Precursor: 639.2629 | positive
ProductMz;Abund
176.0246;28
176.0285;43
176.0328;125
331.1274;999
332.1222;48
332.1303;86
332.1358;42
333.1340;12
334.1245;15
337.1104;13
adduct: [2M+Na]+
neutral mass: 308.1372
formula: C15H20N2O5
fragments: 331.1274 C15H20N2NaO5+; 176.0328 C7H7NNaO3+
smiles: N(CCC(=O)O)(C(=O)c1cc(OC)ccn1)C1CCOCC1
name: 3-[1-(4-methoxypyridin-2-yl)-N-(oxan-4-yl)formamido]propanoic acid
instrument: Bruker timsTOF Pro 2
collision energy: stepped 20/40/60 eV
ccs: 247.7
